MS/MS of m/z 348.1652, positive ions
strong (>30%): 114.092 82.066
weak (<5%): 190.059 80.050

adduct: [M+H]+
candidate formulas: C15H24F2N3O2P (+1.5 ppm), C14H20F3N5O2 (+2.9 ppm), C19H23ClFN3 (+4.2 ppm); 50 CHNOPSFCl formulas within 10 ppm
formula: C14H20F3N5O2
fragments: 114.092 C6H12NO+, 82.066 C5H8N+
smiles: COC1CC(C(=O)NCCNc2nccc(C(F)(F)F)n2)N(C)C1
instrument: Bruker timsTOF Pro 2
collision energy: 40 eV
ccs: 173.3
